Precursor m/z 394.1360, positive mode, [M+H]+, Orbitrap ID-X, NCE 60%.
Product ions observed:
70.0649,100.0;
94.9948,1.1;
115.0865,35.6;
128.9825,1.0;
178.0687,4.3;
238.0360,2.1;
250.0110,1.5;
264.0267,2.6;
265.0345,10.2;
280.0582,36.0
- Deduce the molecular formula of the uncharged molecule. C17H23N5O2S2
- Structure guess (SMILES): N(C(=O)N1CCCC1C(N)=O)c1nc(C)c(-c2csc(C(C)(C)C)n2)s1
